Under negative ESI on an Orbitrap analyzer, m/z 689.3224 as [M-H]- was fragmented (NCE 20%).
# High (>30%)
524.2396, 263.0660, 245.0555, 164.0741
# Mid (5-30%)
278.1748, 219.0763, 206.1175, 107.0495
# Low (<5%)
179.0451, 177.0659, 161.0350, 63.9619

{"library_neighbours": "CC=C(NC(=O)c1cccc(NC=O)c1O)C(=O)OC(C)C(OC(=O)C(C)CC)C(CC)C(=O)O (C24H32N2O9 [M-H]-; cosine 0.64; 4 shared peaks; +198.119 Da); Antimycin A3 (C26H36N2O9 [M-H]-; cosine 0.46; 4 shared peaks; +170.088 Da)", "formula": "C34H50N4O9S", "fragments": "524.2396 C28H34N3O7-; 63.9619 O2S-", "class": "Phenylpropanoids and polyketides > Macrolide lactams", "name": "Dalfopristin", "smiles": "CCN(CC)CCS(=O)(=O)C1CCN2C(=O)c3coc(n3)CC(=O)CC(O)C=C(C)C=CCNC(=O)C=CC(C)C(C(C)C)OC(=O)C12"}
